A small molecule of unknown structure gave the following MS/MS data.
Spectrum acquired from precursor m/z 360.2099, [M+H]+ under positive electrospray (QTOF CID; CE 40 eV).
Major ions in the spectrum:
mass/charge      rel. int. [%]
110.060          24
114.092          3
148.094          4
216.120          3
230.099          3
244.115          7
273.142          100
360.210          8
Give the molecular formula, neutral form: C17H27F2N3O3. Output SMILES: O=C1CC(C(=O)N2CCC(C(F)F)CC2)CN1CCN1CCOCC1. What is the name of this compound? 4-[4-(difluoromethyl)piperidine-1-carbonyl]-1-[2-(morpholin-4-yl)ethyl]pyrrolidin-2-one.
